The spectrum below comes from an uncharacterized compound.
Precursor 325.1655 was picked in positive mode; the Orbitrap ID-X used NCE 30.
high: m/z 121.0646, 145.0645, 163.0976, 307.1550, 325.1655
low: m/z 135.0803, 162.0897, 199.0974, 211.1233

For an [M+H]+ ion, the uncharged species has mass 325.1655 - 1.0073 = 324.1582 Da.
19 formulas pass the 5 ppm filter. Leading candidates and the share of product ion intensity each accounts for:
C18H20N4O2 -1.2 ppm, 100%
C17H24O6 +2.9 ppm, 78%
C11H17FN10O +3.5 ppm, 100%
C15H21FN4O3 -4.8 ppm, 99%
Rather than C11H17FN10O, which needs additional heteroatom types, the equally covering C18H20N4O2 is selected (-1.2 ppm, RDBE 11).
Annotated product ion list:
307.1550 C18H19N4O+, loss of water (H2O)
163.0976 C8H11N4+, loss of C10H10O2
145.0645 C10H9O+, loss of C8H12N4O
121.0646 C8H9O+, loss of C10H12N4O; methoxybenzyl
Suggested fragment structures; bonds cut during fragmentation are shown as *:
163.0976 *Nc1cccn2nc(CC)nc12
121.0646 *Cc1ccc(OC)cc1
Annotated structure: N-{2-ETHYL-[1,2,4]TRIAZOLO[1,5-A]PYRIDIN-8-YL}-3-(4-METHOXYPHENYL)PROPANAMIDE (C18H20N4O2), c1cc(OC)ccc1CCC(=O)Nc1cccn2nc(CC)nc12
